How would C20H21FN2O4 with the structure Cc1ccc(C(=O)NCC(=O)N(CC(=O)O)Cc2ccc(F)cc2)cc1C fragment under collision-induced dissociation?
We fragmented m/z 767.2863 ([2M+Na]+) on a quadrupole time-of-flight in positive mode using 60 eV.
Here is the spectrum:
139.0725[8] 230.0798[100] 232.0744[10] [C11H12FNNaO2+]
Ion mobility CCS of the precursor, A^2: 264.8
